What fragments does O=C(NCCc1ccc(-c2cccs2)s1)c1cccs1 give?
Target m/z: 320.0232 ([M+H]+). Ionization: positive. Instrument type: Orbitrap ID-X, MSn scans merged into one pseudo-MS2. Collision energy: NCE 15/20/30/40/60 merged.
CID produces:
mass/charge	Height %
82.9949	10
97.0106	7
110.9898	100
115.0541	24
116.0620	7
128.0163	13
134.0184	11
147.0263	8
159.0262	7
160.0340	42
193.0140	77
320.0229	29
